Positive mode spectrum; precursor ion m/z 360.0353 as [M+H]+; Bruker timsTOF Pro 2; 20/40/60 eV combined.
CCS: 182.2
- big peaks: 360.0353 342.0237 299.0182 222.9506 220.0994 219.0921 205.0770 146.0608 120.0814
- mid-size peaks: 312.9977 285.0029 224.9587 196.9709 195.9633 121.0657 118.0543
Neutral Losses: H2O (water) to 342.0237
Formula: C16H14BrN3O2
Smiles: O=C(NCc1cccc(CO)c1)c1c[nH]c2ncc(Br)cc12
